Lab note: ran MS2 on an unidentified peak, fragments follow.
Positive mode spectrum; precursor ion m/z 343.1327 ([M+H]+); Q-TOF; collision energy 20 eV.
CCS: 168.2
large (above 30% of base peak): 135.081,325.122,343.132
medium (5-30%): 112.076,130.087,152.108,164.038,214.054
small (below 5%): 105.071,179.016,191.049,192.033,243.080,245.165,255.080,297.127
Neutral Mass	342.1249
Precursor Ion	C15H23N2O5S+
Fragments	325.122 C15H21N2O4S+; 214.054 C9H12NO3S+; 135.081 C9H11O+; 130.087 C6H12NO2+; 112.076 C6H10NO+
Neutral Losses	H2O (water) to 325.122
Formula	C15H22N2O5S
Rdbe	6
Groups	carboxylic acid; methoxy; sulfonamide; benzene ring; piperidine
Smiles	COc1cccc(CCNS(=O)(=O)N2CCC(C(=O)O)CC2)c1
